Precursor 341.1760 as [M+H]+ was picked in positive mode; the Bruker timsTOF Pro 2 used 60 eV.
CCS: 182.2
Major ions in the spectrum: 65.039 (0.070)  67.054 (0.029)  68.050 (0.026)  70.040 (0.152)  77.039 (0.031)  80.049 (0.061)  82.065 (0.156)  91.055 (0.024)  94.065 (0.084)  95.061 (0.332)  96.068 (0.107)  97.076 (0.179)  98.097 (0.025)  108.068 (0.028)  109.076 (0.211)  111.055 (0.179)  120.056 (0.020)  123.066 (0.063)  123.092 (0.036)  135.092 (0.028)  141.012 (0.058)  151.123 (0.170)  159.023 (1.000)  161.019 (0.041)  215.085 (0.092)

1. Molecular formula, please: C14H24N6O2S
2. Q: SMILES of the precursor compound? c1(C)c(S(=O)(=O)NC(C)Cn2cncn2)c(C)nn1CC(C)C
